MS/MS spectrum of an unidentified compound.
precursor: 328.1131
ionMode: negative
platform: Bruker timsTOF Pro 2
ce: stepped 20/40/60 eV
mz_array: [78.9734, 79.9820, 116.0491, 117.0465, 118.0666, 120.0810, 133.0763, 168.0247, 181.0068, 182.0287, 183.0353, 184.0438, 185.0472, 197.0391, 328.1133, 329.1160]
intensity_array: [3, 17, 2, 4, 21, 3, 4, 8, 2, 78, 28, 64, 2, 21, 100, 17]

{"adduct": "[M-H]-", "formula": "C17H19N3O2S", "smiles": "CC(c1cccc(S(N)(=O)=O)c1)N(C)Cc1ccc(C#N)cc1"}
